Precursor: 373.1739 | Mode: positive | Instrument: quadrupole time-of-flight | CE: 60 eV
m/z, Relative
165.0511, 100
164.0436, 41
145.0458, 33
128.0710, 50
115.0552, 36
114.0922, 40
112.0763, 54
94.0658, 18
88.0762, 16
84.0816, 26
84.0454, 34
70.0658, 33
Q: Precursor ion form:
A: [M+H]+
Q: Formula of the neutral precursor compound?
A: C18H23F3N2O3
Q: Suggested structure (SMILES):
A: COCC1CN(C(=O)NC2CC2c2ccccc2C(F)(F)F)CC(C)O1
Q: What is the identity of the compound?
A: 2-(methoxymethyl)-6-methyl-N-{2-[2-(trifluoromethyl)phenyl]cyclopropyl}morpholine-4-carboxamide
